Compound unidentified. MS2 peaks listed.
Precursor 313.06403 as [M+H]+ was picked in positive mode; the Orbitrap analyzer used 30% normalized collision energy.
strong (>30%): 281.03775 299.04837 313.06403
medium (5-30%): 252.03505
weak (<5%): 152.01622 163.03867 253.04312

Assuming [M+H]+, what neutral mass results? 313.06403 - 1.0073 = 312.0568 Da.
Elemental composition C16H12N2O3S (-0.4 ppm, RDBE 12), picked from 39 formulas within 5 ppm.
Proposed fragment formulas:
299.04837 C15H11N2O3S+, loss of CH2
281.03775 C15H9N2O2S+, loss of methanol (CH4O)
252.03505 C14H8N2OS+, loss of C2H5O2
Cleaved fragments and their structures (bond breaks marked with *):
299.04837 *OC(=O)c1ccc(C(=O)Nc2ccc3scnc3c2)cc1
281.03775 *C(=O)c1ccc(C(=O)Nc2ccc3scnc3c2)cc1
252.03505 *c1ccc(C(=O)Nc2ccc3scnc3c2)cc1
This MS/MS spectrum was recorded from c1cc(NC(=O)c2ccc(C(=O)OC)cc2)cc2ncsc12, which has the formula C16H12N2O3S.
